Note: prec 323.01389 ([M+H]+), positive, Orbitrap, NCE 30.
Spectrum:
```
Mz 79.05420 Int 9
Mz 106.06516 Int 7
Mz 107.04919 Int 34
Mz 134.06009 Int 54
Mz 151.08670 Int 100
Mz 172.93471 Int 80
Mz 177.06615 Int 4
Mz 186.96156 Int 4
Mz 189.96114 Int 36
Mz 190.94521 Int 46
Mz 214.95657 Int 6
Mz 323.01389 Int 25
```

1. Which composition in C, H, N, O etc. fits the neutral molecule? C12H11BrN4O2
2. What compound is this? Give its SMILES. N(N=Cc1ccccc1OC)C(=O)c1[nH]ncc1Br
